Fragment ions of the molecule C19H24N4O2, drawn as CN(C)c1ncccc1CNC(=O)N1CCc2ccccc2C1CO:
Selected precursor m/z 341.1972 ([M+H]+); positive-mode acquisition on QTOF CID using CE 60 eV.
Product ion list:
92.0500  100
135.0923  59
123.0925  17
129.0705  15
117.0703  10
91.0547  8
128.0626  8
65.0390  8
119.0861  7
146.0975  6
94.0656  6
108.0688  5
108.0815  5
131.0736  4
118.0663  4
121.0765  4
80.0494  4
119.0621  4
115.0549  3
Ion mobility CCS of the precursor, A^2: 183.6
